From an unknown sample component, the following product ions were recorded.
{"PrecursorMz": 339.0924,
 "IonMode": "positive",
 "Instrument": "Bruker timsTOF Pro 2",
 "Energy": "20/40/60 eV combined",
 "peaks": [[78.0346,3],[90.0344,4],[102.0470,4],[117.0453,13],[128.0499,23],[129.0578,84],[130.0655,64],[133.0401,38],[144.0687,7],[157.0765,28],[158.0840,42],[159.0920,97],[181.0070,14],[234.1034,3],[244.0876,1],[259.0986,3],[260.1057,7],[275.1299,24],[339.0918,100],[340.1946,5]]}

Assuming [M+H]+, what neutral mass results? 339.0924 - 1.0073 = 338.0851 Da.
The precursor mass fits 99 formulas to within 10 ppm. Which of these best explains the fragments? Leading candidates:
C12H9F3N8O -0.1 ppm, 86%
C14H15FN4O3S +0.7 ppm, 88%
C15H19N2O3PS -0.8 ppm, 92%
C16H19ClN2O2S -1.3 ppm, 88%
C17H14N4O2S +4.1 ppm, 96%
Top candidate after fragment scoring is C17H14N4O2S at +4.1 ppm with RDBE 13.
Proposed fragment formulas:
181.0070 C7H5N2O2S+, loss of C10H10N2
159.0920 C10H11N2+, loss of C7H4N2O2S
158.0840 C10H10N2+, loss of C7H5N2O2S
157.0765 C10H9N2+, loss of C7H6N2O2S
144.0687 C9H8N2+, loss of C8H7N2O2S
130.0655 C9H8N+, loss of C8H7N3O2S
129.0578 C9H7N+, loss of C8H8N3O2S
128.0499 C9H6N+, loss of C8H9N3O2S
117.0453 C7H5N2+, loss of C10H10N2O2S
Formula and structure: C17H14N4O2S; CN(c1ccc2ccccc2n1)S(=O)(=O)c1c[nH]c2ncccc12
